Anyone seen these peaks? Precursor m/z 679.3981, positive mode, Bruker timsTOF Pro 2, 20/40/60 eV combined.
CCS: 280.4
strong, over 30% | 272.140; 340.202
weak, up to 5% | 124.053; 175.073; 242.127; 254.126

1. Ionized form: [2M+H]+
2. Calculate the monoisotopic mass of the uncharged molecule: 339.1947
3. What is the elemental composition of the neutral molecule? C20H25N3O2
4. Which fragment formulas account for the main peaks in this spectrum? 340.202 C20H26N3O2+; 272.140 C15H18N3O2+
5. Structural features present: amide; benzene ring; pyrazole
6. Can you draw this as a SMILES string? Cc1c(NC(=O)c2cccc(C3CCOC3)c2)cnn1C1CCCC1
